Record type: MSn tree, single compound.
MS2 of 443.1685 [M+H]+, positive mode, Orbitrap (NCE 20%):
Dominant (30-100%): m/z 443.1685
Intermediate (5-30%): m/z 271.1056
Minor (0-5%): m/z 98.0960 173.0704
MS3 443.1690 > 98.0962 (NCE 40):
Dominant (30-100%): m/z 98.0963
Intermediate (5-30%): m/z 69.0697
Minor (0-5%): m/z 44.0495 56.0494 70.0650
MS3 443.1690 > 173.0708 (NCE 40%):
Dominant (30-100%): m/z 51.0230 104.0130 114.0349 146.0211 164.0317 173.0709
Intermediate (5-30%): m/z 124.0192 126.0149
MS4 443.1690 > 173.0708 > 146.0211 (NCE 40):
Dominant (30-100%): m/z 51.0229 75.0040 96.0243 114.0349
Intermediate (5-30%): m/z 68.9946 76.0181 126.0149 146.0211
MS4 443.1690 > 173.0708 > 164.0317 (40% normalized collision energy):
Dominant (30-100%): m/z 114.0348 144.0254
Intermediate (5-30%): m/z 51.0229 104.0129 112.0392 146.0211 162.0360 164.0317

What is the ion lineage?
C23H22F3N4O2+ -(C17H10F3N3O2)-> C6H12N+
C23H22F3N4O2+ -(C13H13F3N2O)-> C10H9N2O+
FORMULA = C23H21F3N4O2
SMILES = O=C(c1ccc(C(F)(F)F)nc1)N1CCC(Cn2nc(-c3ccccc3)ccc2=O)CC1
